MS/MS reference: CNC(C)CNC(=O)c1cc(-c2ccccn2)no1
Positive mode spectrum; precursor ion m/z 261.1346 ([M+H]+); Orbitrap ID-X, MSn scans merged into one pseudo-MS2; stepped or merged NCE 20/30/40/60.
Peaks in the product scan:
<pre>
	78.034|140 (C5H4N+)
	96.044|459 (C5H6NO+)
	105.045|244 (C6H5N2+)
	145.040|219 (C8H5N2O+)
	173.035|164 (C9H5N2O2+)
	230.092|1000 (C12H12N3O2+)
	244.108|247 (C13H14N3O2+)
	261.134|152 (C13H17N4O2+)
</pre>
